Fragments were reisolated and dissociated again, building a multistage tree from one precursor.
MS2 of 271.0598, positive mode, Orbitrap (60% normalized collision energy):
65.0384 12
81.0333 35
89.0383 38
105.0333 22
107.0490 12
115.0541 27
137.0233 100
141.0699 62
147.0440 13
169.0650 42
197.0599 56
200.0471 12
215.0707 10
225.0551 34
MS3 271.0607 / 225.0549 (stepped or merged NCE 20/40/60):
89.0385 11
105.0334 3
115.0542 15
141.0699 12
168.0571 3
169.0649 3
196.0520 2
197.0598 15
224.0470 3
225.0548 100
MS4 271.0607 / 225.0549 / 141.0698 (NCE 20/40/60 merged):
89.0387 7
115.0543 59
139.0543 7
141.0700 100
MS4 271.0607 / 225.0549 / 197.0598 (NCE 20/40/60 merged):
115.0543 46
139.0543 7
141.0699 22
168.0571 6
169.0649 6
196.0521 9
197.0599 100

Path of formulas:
C15H11O5+, minus CH2O2 gives C14H9O3+, minus CO gives C13H9O2+
Question: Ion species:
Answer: [M+H]+
Question: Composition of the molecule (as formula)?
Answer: C15H10O5
Question: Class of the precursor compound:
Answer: Phenylpropanoids and polyketides > Flavonoids > Flavones
Question: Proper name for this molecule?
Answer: 7,3',4'-Trihydroxyflavone
Question: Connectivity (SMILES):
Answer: O=c1cc(-c2ccc(O)c(O)c2)oc2cc(O)ccc12
